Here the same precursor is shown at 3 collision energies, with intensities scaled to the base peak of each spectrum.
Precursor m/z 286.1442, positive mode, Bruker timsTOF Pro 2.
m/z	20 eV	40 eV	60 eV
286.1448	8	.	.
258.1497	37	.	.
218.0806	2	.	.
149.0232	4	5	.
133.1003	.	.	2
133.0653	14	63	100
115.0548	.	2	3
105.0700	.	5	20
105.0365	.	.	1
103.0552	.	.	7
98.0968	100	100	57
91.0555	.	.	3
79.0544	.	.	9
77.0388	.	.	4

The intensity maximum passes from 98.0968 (C6H12N+) at low energy to 133.0653 (C9H9O+) at high energy.
- Adduct: [M+H-NH3]+
- Assigned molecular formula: C17H22N2O3
- Which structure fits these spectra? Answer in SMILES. CC1CCN(C(=O)Cc2ccc3c(c2)CCO3)C(C(N)=O)C1
- Assigned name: 1-[2-(2,3-dihydro-1-benzofuran-5-yl)acetyl]-4-methylpiperidine-2-carboxamide
